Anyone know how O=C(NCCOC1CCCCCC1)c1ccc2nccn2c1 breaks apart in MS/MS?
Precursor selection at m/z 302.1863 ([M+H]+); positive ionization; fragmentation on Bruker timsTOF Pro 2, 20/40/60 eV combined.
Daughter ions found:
# m/z (Th)	norm. int.	ion
117.045	18	C7H5N2+
118.053	31	C7H6N2+
119.060	12	C7H7N2+
133.076	5
147.056	7	C8H7N2O+
160.087	5	C9H10N3+
161.071	5
171.056	6	C10H7N2O+
173.059	9
188.083	16	C10H10N3O+
206.093	17	C10H12N3O2+
302.187	100	C17H24N3O2+
CCS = 183.9
